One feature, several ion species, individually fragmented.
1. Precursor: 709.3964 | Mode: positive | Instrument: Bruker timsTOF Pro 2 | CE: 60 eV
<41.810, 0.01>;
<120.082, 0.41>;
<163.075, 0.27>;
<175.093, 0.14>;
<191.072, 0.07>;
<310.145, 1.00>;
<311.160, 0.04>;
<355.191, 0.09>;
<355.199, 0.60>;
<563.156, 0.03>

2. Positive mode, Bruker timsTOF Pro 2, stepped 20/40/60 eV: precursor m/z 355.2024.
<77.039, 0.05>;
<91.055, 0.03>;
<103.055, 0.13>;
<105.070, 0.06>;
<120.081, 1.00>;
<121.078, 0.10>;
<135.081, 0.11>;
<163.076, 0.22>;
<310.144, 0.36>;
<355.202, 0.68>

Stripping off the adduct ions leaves 354.1946 from 709.3964 as [2M+H]+; 354.1951 from 355.2024 as [M+H]+.
Best-fit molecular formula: C21H26N2O3
Key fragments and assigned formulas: from the [M+H]+ precursor, 310.144 C19H20NO3+; 163.076 C10H11O2+; 135.081 C9H11O+; 120.081 C8H10N+; 103.055 C8H7+
Write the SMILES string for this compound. COc1ccc2c(c1)CC(C(=O)Nc1ccc(CCN(C)C)cc1)CO2
What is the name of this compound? N-{4-[2-(dimethylamino)ethyl]phenyl}-6-methoxy-3,4-dihydro-2H-1-benzopyran-3-carboxamide
